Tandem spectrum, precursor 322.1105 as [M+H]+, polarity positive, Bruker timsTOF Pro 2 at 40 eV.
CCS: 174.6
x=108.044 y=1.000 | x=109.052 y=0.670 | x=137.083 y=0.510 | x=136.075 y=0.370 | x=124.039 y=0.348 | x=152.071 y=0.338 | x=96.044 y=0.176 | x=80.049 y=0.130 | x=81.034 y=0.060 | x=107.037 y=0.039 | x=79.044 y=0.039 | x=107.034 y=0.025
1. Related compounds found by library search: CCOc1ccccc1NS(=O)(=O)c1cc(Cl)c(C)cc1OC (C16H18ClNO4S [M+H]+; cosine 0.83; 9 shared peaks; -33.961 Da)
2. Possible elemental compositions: C16H19NO4S (-0.8 ppm), C14H18F3NO2S (+6.8 ppm), C12H19NO9 (-8.6 ppm), C9H19ClF3N5S (+9.5 ppm); 50 CHNOPSFCl formulas within 10 ppm
3. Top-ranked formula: C16H19NO4S
4. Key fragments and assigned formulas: 137.083 C8H11NO+, 136.075 C8H10NO+, 109.052 C6H7NO+, 108.044 C6H6NO+, 107.037 C6H5NO+, 80.049 C5H6N+
5. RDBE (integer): 8
6. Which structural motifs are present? methoxy; aniline nitrogen; sulfonamide; benzene ring
7. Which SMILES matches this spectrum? CCOc1ccc(NS(=O)(=O)c2cc(C)ccc2OC)cc1
